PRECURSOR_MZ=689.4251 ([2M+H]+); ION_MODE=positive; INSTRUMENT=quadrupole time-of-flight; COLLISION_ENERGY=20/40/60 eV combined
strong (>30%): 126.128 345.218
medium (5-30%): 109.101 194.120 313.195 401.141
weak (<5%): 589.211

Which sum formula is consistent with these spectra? C20H28N2O3. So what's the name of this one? methyl 2-methyl-2-phenyl-3-[({spiro[2.5]octan-1-yl}carbamoyl)amino]propanoate. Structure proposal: COC(=O)C(C)(CNC(=O)NC1CC12CCCCC2)c1ccccc1.
